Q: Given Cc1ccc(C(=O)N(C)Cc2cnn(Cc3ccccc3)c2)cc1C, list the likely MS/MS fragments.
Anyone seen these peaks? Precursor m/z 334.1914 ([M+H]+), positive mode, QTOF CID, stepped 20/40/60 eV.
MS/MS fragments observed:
| ProductMz | Relative | label |
| ---: | ---: | ---: |
| 65.0386 | 3 |  |
| 81.0448 | 2 | C4H5N2+ |
| 91.0543 | 100 | C7H7+ |
| 105.0702 | 5 | C8H9+ |
| 133.0654 | 33 | C9H9O+ |
| 171.0926 | 18 | C11H11N2+ |
| 254.1547 | 3 |  |
| 334.1921 | 22 | C21H24N3O+ |
Collision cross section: 192.5
